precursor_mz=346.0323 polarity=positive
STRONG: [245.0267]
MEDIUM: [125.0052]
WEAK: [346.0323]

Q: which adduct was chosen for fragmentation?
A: [M+H]+
Q: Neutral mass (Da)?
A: 345.0242
Q: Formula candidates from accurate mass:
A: C13H16NO4PS2 (-2.4 ppm), C15H11N3O3S2 (+2.4 ppm), C11H7F3N5O3P (+3.4 ppm), C13H8N5O5P (-3.7 ppm); 61 CHNOPSFCl formulas within 5 ppm
Q: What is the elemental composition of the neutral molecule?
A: C15H11N3O3S2
Q: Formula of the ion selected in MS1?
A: C15H12N3O3S2+
Q: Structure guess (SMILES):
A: O=C(Nc1nncs1)c1ccc(S(=O)(=O)c2ccccc2)cc1
Q: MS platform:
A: Orbitrap ID-X
Q: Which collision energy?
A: 30% (normalized)
